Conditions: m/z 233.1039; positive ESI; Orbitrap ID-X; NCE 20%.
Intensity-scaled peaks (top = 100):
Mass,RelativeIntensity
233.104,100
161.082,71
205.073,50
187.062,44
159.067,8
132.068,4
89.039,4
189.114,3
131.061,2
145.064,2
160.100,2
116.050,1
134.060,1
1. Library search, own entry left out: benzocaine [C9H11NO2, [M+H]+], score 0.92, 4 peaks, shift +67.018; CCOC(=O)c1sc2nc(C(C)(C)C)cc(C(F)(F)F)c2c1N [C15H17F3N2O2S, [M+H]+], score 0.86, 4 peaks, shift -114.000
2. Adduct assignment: [M+H]+
3. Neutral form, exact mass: 232.0960
4. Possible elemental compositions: C11H12N4O2 (+2.6 ppm), C9H17N2O3P (-4.5 ppm), C11H20OS2 (+4.6 ppm); 5 CHNOPSFCl formulas within 5 ppm
5. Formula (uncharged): C11H12N4O2
6. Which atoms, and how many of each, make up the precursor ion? C11H13N4O2+
7. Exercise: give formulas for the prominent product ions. 205.073 C9H9N4O2+, 187.062 C9H7N4O+, 161.082 C8H9N4+, 159.067 C8H7N4+
8. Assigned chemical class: Organoheterocyclic compounds > Diazanaphthalenes > Benzodiazines
9. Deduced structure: CCOC(=O)NNc1nncc2ccccc12
10. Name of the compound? todralazine
